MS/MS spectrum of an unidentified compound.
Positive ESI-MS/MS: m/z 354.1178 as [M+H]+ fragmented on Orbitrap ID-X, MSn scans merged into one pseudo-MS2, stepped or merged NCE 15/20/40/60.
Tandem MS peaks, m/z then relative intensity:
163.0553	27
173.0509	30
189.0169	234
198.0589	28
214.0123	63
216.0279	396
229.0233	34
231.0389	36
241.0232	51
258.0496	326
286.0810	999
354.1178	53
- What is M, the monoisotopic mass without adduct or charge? 353.1110
- What's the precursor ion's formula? C18H17FN5S+
- Formula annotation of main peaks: 286.0810 C15H13FN3S+, 258.0496 C13H9FN3S+, 241.0232 C13H6FN2S+, 231.0389 C12H8FN2S+, 229.0233 C12H6FN2S+, 214.0123 C12H5FNS+
- Proposed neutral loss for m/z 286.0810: C3H4N2
- Elemental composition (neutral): C18H16FN5S
- Note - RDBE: 13
- Translate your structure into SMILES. c1cc(-c2csc3ncnc(NCCCn4ccnc4)c23)ccc1F
- Can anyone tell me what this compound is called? 5-(4-fluorophenyl)-N-[3-(1H-imidazol-1-yl)propyl]thieno[2,3-d]pyrimidin-4-amine
